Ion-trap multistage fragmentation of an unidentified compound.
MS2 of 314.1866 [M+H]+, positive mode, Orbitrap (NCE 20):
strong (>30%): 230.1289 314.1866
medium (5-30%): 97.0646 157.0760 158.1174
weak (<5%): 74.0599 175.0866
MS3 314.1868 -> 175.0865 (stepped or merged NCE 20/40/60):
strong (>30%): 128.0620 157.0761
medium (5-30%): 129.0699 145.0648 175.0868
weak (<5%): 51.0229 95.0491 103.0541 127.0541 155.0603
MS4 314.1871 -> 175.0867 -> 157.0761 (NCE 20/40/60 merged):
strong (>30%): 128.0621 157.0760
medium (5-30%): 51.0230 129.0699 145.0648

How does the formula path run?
C18H24N3O2+ -(C8H13NO)-> C10H11N2O+ -(H2O)-> C10H9N2+
Write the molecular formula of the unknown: C18H23N3O2. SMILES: c1ccc(-c2cc(CN3CCOC4(CCCOC4)C3)[nH]n2)cc1.
